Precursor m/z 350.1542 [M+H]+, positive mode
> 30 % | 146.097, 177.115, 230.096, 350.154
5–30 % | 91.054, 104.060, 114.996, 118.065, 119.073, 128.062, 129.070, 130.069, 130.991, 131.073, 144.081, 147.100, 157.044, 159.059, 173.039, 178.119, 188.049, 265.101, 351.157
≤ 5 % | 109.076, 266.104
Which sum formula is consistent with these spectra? C17H23N3O3S. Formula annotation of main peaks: 177.115 C11H15NO+, 157.044 C6H9N2OS+, 146.097 C10H12N+, 129.070 C10H9+, 91.054 C7H7+. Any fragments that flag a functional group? 91.054 = benzyl/tropylium. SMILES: CC1COC(c2ccccc2)CN1S(=O)(=O)c1cn(C(C)C)cn1. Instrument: Bruker timsTOF Pro 2. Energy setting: stepped 20/40/60 eV. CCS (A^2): 174.9.
